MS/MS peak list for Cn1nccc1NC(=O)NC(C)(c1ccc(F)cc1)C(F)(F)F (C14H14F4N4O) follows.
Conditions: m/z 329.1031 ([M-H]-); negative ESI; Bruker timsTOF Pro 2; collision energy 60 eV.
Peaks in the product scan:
large, > 30 %: 96.057 [C4H6N3-] / 81.033. medium, 5–30 %: 94.041 [C4H4N3-] / 68.996 [CF3-]. small, ≤ 5 %: 65.014 [C3HN2-].
